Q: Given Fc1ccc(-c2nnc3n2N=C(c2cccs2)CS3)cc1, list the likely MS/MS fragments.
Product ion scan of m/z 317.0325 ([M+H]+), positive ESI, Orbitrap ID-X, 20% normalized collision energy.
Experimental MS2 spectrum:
mass=123.013;height=0.03 mass=153.977;height=0.03 [C6H4NS2+] mass=196.000;height=0.02 mass=196.034;height=0.06 [C8H7FN3S+] mass=208.034;height=0.64 [C9H7FN3S+] mass=226.044;height=0.23 mass=317.032;height=1.00 [C14H10FN4S2+]
